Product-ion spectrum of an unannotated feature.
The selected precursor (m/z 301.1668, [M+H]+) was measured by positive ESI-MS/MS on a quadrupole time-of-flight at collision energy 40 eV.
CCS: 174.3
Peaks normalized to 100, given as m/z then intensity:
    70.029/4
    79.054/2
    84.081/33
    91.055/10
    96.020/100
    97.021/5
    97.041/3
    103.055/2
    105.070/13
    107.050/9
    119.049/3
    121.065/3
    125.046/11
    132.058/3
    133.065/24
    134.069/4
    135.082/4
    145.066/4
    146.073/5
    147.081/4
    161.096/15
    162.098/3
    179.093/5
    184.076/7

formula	C16H20N4O2
smiles	CCOc1ccccc1C1CCN(C(=O)c2c[nH]nn2)CC1
